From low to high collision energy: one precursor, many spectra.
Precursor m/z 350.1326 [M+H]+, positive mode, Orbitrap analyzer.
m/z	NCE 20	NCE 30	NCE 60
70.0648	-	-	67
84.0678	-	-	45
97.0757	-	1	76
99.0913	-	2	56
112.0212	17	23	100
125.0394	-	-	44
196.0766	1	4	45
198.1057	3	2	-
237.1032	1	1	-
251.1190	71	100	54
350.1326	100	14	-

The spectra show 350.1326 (C17H21FN3O2S+) as the strongest signal at low energy, with 112.0212 (C5H6NS+) taking its place at high energy.
{"formula": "C17H20FN3O2S", "smiles": "Cc1csc(CN2CCN(C(=O)COc3ccccc3F)CC2)n1"}
